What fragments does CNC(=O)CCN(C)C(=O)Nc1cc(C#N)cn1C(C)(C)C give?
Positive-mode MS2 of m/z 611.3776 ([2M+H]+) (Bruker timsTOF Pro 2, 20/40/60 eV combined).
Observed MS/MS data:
strong (>30%): 117.1032 306.1930
medium (5-30%): 74.0609 134.0354 190.0958
weak (<5%): 250.1309
